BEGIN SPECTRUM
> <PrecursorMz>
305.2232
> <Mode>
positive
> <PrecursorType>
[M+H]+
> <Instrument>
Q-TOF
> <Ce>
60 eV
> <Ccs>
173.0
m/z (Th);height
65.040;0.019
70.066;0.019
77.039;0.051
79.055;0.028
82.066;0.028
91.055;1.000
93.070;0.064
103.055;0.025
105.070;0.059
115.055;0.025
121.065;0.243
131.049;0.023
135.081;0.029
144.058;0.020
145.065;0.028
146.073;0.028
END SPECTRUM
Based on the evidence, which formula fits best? C18H28N2O2. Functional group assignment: amide; methoxy; tertiary amine; benzene ring; pyrrolidine. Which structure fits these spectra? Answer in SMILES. CCC(C)NC(=O)CN1CCCC1Cc1ccccc1OC.
